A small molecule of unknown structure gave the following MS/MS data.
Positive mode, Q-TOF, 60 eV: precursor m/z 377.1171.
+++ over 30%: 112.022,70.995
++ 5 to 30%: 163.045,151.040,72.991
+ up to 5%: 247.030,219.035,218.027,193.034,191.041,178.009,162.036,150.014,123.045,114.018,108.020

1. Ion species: [M+H]+
2. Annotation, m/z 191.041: C10H9NOS+
3. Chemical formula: C18H20N2O5S
4. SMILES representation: COc1cc(C(=O)N2CCCC2C(=O)O)ccc1OCc1csc(C)n1
